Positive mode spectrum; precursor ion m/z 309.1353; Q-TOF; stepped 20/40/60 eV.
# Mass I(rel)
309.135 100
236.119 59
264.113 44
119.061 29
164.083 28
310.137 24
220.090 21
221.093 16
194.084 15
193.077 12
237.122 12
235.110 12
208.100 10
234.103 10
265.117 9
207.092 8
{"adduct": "[M+H]+", "candidate_formulas": "C11H22Cl2N6 (-0.9 ppm), C17H16N4O2 (+2.3 ppm), C10H21N4O5P (+10.0 ppm); 36 CHNOPSFCl formulas within 10 ppm", "formula": "C17H16N4O2", "neutral_losses": "CH3NO (formamide (or NH3 + CO)) to 264.113", "smiles": "C#Cc1cccc(NC(=O)CN(C)c2ccnc(C(N)=O)c2)c1"}
